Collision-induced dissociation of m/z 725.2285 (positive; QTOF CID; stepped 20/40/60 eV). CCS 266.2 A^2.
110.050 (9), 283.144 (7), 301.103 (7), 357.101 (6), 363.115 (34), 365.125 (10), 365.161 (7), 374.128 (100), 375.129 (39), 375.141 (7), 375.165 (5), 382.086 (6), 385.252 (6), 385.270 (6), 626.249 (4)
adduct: [2M+H]+
formula: C18H19FN2O3S
smiles: CN(Cc1ccc(F)cc1)S(=O)(=O)c1ccc(N2CCCC2=O)cc1
